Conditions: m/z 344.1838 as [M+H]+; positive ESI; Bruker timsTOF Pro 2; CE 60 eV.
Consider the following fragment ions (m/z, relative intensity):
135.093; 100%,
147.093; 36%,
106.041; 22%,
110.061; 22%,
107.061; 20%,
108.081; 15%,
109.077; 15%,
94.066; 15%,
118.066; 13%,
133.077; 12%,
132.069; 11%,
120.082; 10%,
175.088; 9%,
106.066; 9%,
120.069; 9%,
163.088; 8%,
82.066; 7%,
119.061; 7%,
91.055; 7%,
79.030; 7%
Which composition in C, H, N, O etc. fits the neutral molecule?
C16H21N7O2
Molecular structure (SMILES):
C1C(=O)N(C)C(c2cnn(C)c2C)C1CNc1cncc(C(N)=O)n1
